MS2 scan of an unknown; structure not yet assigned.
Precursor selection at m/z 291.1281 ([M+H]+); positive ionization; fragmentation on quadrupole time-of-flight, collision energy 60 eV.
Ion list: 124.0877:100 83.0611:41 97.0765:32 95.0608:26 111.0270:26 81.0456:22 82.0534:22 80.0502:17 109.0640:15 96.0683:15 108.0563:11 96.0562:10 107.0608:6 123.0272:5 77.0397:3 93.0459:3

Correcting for [M+H]+, the parent compound comes out at 291.1281 - 1.0073 = 290.1208 Da.
Of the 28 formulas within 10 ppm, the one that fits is C14H18N4OS (+2.4 ppm, RDBE 8).
Major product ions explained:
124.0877 C6H10N3+, loss of C8H9NOS
111.0270 C6H7S+, loss of C8H12N4O
97.0765 C5H9N2+, loss of C9H10N2OS
95.0608 C5H7N2+, loss of C9H12N2OS
83.0611 C4H7N2+, loss of C10H12N2OS
Bond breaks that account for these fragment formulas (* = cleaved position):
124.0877 *C(C)Nc1cnn(C)c1
83.0611 *c1cnn(C)c1
The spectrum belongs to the C14H18N4OS compound CC(Nc1cnn(C)c1)C(=O)N1CCc2sccc2C1.
